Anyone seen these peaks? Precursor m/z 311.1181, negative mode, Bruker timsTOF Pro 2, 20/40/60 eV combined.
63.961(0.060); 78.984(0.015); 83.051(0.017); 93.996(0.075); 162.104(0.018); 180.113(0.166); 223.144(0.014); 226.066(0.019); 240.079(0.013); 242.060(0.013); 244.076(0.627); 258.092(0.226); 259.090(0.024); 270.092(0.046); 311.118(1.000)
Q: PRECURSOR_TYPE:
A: [M-H]-
Q: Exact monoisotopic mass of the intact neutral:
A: 312.1256
Q: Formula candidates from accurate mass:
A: C13H20N4O3S (-0.8 ppm), C13H17FN4O4 (+6.4 ppm), C11H17FN8S (-8.7 ppm), C12H23Cl2FN4 (-9.6 ppm); 41 CHNOPSFCl formulas within 10 ppm
Q: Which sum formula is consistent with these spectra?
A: C13H20N4O3S
Q: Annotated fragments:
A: 270.092 C11H16N3O3S-, 258.092 C10H16N3O3S-, 244.076 C9H14N3O3S-, 180.113 C9H14N3O-, 93.996 CH4NO2S-, 63.961 O2S-
Q: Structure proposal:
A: c1(C2OCCCC2NS(=O)(=O)CCCC#N)cnn(C)c1
Q: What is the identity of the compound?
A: 3-cyano-N-[(2R,3S)-2-(1-methyl-1H-pyrazol-4-yl)oxan-3-yl]propane-1-sulfonamide
